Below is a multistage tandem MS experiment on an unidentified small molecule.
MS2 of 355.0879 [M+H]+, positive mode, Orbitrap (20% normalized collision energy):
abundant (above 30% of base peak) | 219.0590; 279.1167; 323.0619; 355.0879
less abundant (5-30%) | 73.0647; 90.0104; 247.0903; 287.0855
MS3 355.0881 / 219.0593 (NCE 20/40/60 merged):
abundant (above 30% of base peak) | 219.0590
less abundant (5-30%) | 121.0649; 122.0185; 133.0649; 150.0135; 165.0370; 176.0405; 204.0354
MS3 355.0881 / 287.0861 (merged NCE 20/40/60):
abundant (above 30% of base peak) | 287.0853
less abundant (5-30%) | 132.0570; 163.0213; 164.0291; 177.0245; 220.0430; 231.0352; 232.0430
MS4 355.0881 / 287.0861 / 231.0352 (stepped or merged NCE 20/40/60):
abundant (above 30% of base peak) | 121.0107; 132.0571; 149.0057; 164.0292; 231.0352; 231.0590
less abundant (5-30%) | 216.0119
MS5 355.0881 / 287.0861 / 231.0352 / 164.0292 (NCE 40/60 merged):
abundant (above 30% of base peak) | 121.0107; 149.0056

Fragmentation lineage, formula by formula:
C16H20ClN2O3S+, minus C5H9ClO2 gives C11H11N2OS+
Q: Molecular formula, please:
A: C16H19ClN2O3S
Q: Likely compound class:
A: Benzenoids > Phenol ethers > Anisoles
Q: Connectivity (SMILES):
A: ClCC(=O)N(CCCOC)c1nc(-c2ccc(OC)cc2)cs1
